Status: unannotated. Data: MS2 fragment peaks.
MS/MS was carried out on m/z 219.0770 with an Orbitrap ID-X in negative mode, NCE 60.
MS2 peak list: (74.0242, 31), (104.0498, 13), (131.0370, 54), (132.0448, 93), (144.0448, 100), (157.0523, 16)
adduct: [M-H]-
formula: C11H12N2O3
name: 5-hydroxy-L-tryptophan
smiles: NC(Cc1c[nH]c2ccc(O)cc12)C(=O)O
reported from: Homo sapiens
